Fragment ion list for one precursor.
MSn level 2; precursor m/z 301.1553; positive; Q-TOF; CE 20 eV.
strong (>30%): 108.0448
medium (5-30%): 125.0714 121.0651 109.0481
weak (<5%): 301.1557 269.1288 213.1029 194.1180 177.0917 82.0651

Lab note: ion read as [M+H]+, so M = 301.1553 - 1.0073 = 300.1480 Da.
Mass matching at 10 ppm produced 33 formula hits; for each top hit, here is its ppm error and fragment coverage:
C17H20N2O3 +2.1 ppm, 95%
C12H21ClN6O +5.0 ppm, 95%
C11H21N6O2P +5.5 ppm, 95%
C10H17FN8O2 +7.2 ppm, 94%
Tied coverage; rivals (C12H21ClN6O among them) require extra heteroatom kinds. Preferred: C17H20N2O3, +2.1 ppm, RDBE 9.
Here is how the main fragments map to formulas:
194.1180 C11H16NO2+, loss of C6H5NO
177.0917 C11H13O2+, loss of C6H8N2O
125.0714 C6H9N2O+, loss of C11H12O2
108.0448 C6H6NO+, loss of C11H15NO2
Fragment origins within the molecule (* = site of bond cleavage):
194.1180 *NC(c1ccccc1)C(C)C(=O)OC
177.0917 *C(c1ccccc1)C(C)C(=O)OC
125.0714 *NC(=O)c1cc[nH]c1C
108.0448 *C(=O)c1cc[nH]c1C
The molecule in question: methyl 2-methyl-3-[(2-methyl-1H-pyrrol-3-yl)formamido]-3-phenylpropanoate (C17H20N2O3), SMILES COC(=O)C(C)C(NC(=O)c1cc[nH]c1C)c1ccccc1.
